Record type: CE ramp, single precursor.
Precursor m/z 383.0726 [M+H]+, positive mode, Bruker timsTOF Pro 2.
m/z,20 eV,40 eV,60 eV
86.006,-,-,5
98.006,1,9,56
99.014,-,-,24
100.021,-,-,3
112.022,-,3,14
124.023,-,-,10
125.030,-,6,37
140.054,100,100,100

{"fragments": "140.054 C7H10NS+, 125.030 C6H7NS+, 112.022 C5H6NS+, 99.014 C4H5NS+, 98.006 C4H4NS+", "formula": "C16H18N2O5S2", "smiles": "CCC(C)(NS(=O)(=O)c1ccc2c(c1)CC(C(=O)O)O2)c1nccs1"}
